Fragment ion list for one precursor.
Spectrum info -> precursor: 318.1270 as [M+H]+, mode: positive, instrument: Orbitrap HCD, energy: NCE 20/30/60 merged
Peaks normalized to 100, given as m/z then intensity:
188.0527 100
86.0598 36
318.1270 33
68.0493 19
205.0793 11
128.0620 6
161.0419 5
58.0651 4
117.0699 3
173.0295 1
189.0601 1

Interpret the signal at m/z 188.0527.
C11H10NS+
Elemental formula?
C16H19N3O2S
What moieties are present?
amide, alcohol, secondary amine, benzene ring, pyrrolidine, thiazole
Identity:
(2S,4R)-4-hydroxy-N-(4-(4-methylthiazol-5-yl)benzyl)pyrrolidine-2-carboxamide
Elucidated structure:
Cc1ncsc1-c1ccc(CNC(=O)C2CC(O)CN2)cc1
